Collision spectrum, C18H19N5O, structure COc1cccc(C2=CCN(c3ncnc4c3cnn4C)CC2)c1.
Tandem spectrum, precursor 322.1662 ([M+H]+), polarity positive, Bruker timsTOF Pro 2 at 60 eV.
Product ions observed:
s (30-100%): m/z 133.0518 [C6H5N4+] / 162.0782 [C7H8N5+]
m (5-30%): m/z 135.0674 [C6H7N4+]
w (0-5%): m/z 78.0349 [C5H4N+] / 106.0411 / 108.0566 / 115.0553 [C9H7+]
Collision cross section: 182.7
